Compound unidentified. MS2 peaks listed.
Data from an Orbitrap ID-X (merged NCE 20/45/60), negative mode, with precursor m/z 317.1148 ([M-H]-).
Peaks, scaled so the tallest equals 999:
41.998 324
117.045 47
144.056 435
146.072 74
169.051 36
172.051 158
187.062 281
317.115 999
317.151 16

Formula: C17H14N6O
Smiles: [nH]1nc(-c2ccncc2)cc1C(=O)NCc1nc2ccccc2[nH]1
